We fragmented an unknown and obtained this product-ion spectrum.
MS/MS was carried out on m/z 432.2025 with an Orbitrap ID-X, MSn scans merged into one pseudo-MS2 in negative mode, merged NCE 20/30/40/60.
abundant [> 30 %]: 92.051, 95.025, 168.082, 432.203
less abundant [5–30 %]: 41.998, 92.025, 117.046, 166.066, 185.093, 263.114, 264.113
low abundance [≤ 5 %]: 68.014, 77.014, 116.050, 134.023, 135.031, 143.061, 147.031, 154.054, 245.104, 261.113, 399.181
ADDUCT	[M-H]-
FORMULA	C24H27N5O3
CLASS	Diazines / Pyrimidines and pyrimidine derivatives
GROUPS	amide, aniline nitrogen, benzene ring, pyrimidine
SMILES	O=C(CCCCCCNC(=O)c1cnc(N(c2ccccc2)c2ccccc2)nc1)NO
